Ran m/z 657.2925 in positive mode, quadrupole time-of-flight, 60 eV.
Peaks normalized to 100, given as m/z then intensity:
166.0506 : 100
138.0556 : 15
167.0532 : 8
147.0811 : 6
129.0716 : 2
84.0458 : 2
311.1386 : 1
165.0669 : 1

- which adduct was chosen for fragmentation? [2M+H]+
- What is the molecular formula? C18H20N2O4
- Resolved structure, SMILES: Cc1cc(O)cc(=O)n1CC(=O)NC1c2ccccc2CCC1O
